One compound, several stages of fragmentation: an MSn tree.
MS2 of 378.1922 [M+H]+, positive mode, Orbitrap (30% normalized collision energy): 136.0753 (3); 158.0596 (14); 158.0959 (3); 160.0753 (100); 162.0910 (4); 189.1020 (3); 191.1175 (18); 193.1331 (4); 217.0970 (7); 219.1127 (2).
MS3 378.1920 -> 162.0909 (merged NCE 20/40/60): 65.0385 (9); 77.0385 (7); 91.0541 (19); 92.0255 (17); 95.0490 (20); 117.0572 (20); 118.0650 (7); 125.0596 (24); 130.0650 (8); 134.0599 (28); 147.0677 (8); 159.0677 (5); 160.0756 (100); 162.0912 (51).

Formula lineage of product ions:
C21H24N5O2+ -(C11H12N4O)-> C10H12NO+
FORMULA: C21H23N5O2
SMILES: COc1cccc(N2CCN(C(=O)c3cn(-c4ccc(C)cc4)nn3)CC2)c1
